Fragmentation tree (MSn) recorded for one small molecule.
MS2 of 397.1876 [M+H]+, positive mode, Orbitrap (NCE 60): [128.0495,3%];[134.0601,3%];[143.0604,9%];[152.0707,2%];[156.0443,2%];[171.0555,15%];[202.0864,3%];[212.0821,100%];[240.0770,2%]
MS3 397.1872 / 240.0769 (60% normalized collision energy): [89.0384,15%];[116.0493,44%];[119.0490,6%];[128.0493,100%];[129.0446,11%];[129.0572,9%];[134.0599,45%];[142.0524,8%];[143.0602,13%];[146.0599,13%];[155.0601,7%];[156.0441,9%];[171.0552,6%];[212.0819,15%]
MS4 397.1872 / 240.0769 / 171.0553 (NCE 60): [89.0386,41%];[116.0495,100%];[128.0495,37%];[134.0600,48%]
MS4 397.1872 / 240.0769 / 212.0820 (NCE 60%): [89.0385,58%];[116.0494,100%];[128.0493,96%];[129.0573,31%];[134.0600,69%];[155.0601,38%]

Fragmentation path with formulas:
C21H25N4O4+, minus C8H15NO2 gives C13H10N3O2+, minus C3H3NO gives C10H7N2O+
C21H25N4O4+, minus C8H15NO2 gives C13H10N3O2+, minus CO gives C12H10N3O+
{"formula": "C21H24N4O4", "smiles": "CCOC(=O)C1CCCN(C(=O)Cn2ccc3ccc(-c4nnc(C)o4)cc32)C1", "name": "ETHYL 1-{2-[6-(5-METHYL-1,3,4-OXADIAZOL-2-YL)-1H-INDOL-1-YL]ACETYL}PIPERIDINE-3-CARBOXYLATE"}
